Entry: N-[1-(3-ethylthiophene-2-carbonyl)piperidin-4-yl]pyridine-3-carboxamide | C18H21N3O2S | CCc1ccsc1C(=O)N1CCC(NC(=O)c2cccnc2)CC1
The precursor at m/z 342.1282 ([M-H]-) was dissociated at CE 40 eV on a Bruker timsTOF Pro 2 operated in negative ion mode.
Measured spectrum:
78.035 100
111.026 14
111.031 2
120.047 2
147.055 4
175.087 7
207.060 27
263.085 16
342.127 12
